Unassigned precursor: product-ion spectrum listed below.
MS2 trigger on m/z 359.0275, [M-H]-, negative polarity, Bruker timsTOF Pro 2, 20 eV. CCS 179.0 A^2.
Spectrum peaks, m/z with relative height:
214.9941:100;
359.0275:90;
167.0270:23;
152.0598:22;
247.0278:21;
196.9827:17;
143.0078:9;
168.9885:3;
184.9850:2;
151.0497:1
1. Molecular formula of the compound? C14H14ClFN2O4S
2. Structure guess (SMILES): Cc1cc(NC(=O)C(C)S(=O)(=O)Cc2c(F)cccc2Cl)on1
3. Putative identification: 2-[(2-chloro-6-fluorophenyl)methanesulfonyl]-N-(3-methyl-1,2-oxazol-5-yl)propanamide
